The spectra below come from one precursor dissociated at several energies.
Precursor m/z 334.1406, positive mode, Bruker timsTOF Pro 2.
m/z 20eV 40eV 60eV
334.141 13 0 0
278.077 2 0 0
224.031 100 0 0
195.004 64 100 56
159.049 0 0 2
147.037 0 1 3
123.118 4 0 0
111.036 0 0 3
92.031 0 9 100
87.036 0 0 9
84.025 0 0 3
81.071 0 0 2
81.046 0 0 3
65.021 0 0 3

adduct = [M+H]+
fragments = 195.004 C5H5F2N2O2S+
formula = C14H21F2N3O2S
smiles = CC(C)(C)C1=CCN(S(=O)(=O)c2cnn(CC(F)F)c2)CC1
